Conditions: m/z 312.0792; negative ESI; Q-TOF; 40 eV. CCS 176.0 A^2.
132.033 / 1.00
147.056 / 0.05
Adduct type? [M-H]-
What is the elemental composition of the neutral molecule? C16H12FN3O3
Molecular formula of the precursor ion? C16H11FN3O3-
Assigned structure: COc1ccc(NC(=O)c2cc(-c3cccc(F)c3)no2)cn1
